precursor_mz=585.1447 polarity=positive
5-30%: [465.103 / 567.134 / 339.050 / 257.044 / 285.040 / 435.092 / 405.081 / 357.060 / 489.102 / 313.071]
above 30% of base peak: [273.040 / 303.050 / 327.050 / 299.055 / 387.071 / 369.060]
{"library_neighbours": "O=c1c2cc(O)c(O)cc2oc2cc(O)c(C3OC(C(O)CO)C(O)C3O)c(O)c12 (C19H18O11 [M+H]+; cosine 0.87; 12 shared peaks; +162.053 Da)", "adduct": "[M+H]+", "neutral_mass": "584.1377", "formula": "C25H28O16", "class": "Benzopyrans", "name": "Neomangiferin", "smiles": "O=c1c2cc(OC3OC(CO)C(O)C(O)C3O)c(O)cc2oc2cc(O)c(C3OC(CO)C(O)C(O)C3O)c(O)c12", "main_family": "Gentianaceae", "instrument": "Orbitrap ID-X", "collision_energy": "NCE 20/30/60 merged"}
